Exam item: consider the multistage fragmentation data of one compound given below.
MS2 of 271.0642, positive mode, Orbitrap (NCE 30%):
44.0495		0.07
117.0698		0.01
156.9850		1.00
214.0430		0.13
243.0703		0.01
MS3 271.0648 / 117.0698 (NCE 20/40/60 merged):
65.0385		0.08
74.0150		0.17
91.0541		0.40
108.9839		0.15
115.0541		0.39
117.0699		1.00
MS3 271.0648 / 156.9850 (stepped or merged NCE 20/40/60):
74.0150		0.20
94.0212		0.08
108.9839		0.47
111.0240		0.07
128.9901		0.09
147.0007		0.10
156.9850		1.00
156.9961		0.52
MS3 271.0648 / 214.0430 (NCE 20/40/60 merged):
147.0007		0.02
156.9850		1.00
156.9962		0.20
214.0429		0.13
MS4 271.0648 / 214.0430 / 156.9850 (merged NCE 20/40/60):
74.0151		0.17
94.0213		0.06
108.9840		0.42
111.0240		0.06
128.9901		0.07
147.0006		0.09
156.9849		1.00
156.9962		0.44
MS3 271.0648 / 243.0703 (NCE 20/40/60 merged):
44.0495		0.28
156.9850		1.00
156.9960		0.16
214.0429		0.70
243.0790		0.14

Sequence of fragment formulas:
C12H13ClFN2O2+, minus C5H10N2O gives C7H3ClFO+
C12H13ClFN2O2+, minus C2H3NO gives C10H10ClFNO+, minus C3H7N gives C7H3ClFO+
C12H13ClFN2O2+, minus CO gives C11H13ClFN2O+
Adduct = [M+H]+
Formula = C12H12ClFN2O2
Smiles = O=C1CN(C(=O)c2cccc(F)c2Cl)CCCN1
